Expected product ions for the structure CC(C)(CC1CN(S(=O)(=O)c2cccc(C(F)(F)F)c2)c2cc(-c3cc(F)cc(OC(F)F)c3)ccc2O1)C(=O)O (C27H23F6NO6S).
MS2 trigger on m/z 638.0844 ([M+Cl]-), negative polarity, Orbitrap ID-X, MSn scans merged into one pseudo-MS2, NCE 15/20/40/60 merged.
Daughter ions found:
68.9956	2	CF3-
145.0269	80	C7H4F3-
161.0220	4	C7H4F3O-
189.0166	5
208.9886	100	C7H4F3O2S-
570.0962	4
602.1065	37	C27H22F6NO6S-
